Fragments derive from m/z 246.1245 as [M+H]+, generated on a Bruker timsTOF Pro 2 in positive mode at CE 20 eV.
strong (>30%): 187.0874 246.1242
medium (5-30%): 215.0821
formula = C13H15N3O2
fragments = 215.0821 C12H11N2O2+; 187.0874 C11H11N2O+
smiles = CNC(=O)C1CCCN1c1nc2ccccc2o1
